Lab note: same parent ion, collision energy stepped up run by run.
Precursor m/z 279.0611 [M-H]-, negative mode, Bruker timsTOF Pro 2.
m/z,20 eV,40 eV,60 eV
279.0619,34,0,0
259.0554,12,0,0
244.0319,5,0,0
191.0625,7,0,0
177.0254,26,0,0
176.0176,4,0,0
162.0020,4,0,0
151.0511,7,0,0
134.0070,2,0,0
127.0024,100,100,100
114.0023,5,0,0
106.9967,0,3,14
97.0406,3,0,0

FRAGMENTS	259.0554 C13H11N2O2S-, 177.0254 C9H7NOS-, 127.0024 C6H4FS-
FORMULA	C13H13FN2O2S
SMILES	Cc1cc(NC(=O)C(C)Sc2ccccc2F)on1
